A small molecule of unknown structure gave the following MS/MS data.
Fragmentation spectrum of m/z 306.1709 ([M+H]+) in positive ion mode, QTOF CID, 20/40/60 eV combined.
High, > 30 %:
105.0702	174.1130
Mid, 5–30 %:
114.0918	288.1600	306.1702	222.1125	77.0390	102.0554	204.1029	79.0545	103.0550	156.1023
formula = C17H23NO4
rdbe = 7
groups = carboxylic acid, amide, benzene ring
smiles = Cc1ccccc1CC(=O)N(CCC(=O)O)C1CCOCC1
name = 3-[2-(2-methylphenyl)-N-(oxan-4-yl)acetamido]propanoic acid
